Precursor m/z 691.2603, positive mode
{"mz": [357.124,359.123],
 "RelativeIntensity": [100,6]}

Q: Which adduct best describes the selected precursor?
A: [2M+Na]+
Q: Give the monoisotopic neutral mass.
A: 334.1351
Q: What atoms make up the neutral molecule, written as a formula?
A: C17H22N2O3S
Q: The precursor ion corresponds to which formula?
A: C34H44N4NaO6S2+
Q: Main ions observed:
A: 357.124 C17H22N2NaO3S+
Q: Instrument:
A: Bruker timsTOF Pro 2
Q: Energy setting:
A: 40 eV
Q: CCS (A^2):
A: 272.9
